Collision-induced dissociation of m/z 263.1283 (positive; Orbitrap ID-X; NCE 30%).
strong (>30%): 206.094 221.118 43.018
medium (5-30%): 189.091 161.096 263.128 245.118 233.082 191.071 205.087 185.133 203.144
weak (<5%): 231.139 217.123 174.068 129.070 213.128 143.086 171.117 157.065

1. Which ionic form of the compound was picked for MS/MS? [M+H]+
2. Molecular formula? C15H18O4
3. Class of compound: Organoheterocyclic compounds > Benzopyrans > 1-benzopyrans
4. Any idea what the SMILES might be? COc1cc(C(C)=O)c(OC)c2c1OC(C)(C)C=C2
